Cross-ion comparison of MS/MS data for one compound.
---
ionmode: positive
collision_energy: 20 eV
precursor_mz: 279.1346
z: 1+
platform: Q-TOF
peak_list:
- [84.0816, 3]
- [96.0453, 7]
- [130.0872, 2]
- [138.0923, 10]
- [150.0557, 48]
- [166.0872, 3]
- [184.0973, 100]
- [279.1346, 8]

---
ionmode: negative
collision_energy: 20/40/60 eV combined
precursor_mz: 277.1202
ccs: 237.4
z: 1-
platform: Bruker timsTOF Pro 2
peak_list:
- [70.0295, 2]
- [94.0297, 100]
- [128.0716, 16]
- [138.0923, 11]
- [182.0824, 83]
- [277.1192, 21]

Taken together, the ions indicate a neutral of 278.1273 from 279.1346 as [M+H]+, 278.1275 from 277.1202 as [M-H]-.
{"formula": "C14H18N2O4", "fragments": "from the [M+H]+ precursor, 184.0973 C9H14NO3+, 150.0557 C8H8NO2+, 138.0923 C8H12NO+, 96.0453 C5H6NO+, 84.0816 C5H10N+", "smiles": "CC1(C(=O)O)CCN(C(=O)CCn2ccccc2=O)C1"}
